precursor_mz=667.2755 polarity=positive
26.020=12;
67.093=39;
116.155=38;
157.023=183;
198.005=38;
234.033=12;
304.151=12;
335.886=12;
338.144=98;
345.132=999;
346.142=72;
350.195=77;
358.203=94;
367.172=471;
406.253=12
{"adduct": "[2M+Na]+", "formula": "C18H18N4O2", "rdbe": "12", "smiles": "N#CC1(c2ccc(C(=O)NC3CC(O)C3n3cccn3)cc2)CC1", "instrument": "Bruker timsTOF Pro 2", "collision_energy": "60 eV", "ccs": "262.0"}
